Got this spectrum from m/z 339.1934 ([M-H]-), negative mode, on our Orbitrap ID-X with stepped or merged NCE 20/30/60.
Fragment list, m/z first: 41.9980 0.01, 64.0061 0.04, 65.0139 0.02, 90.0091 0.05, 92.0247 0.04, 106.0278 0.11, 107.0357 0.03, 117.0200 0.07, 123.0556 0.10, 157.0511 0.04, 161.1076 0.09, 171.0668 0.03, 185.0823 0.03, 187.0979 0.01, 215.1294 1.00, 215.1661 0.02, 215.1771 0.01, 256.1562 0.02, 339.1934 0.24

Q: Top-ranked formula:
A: C18H24N6O
Q: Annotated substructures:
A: amide; nitrile; pyrazole; pyrimidine
Q: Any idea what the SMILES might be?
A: CCCC(CCC)C(=O)Nc1c(C#N)cnn1-c1nc(C)cc(C)n1
